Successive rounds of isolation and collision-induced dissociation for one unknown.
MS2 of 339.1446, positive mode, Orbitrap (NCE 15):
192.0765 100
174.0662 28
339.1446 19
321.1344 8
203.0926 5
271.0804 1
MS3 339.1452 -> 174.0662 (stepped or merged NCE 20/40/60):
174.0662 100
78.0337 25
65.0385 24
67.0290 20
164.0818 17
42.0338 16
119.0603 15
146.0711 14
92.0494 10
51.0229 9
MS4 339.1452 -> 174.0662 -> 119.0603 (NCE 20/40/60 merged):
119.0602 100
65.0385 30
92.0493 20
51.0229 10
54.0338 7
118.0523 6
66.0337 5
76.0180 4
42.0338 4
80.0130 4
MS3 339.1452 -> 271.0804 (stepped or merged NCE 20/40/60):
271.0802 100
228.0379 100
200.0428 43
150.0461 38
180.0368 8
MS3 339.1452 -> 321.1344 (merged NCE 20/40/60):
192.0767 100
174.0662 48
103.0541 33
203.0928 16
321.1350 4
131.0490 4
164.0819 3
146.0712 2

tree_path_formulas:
C18H19N4O3+ -(C9H11NO2)-> C9H8N3O+ -(C2HNO)-> C7H7N2+
C18H19N4O3+ -(H2O)-> C18H17N4O2+
Adduct	[M+H]+
Formula	C18H18N4O3
Smiles	Cc1cc(C)n2ncc(C(=O)NCC(C(=O)O)c3ccccc3)c2n1
